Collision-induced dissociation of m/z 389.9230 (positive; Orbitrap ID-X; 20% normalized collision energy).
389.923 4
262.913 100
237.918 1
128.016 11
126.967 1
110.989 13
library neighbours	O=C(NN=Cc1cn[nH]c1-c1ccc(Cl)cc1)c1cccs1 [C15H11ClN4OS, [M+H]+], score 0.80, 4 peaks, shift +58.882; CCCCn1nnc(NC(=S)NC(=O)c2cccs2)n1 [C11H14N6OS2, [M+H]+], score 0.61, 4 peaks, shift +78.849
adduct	[M+H]+
formula	C11H8IN3OS2
precursor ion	C11H9IN3OS2+
smiles	c1(NC(=S)NC(=O)c2cccs2)ccc(I)cn1
